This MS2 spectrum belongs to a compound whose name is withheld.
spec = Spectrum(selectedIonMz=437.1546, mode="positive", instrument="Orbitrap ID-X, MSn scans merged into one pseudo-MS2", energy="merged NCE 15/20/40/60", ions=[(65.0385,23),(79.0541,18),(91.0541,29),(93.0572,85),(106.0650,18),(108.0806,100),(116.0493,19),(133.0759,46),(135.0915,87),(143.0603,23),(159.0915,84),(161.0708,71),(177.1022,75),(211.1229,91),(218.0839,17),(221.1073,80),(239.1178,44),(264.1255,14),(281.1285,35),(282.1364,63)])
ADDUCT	[M+H]+
FORMULA	C24H24N2O4S
SMILES	CC(=O)Nc1ccc(C)cc1N(CC(=O)c1ccccc1)S(=O)(=O)c1ccc(C)cc1
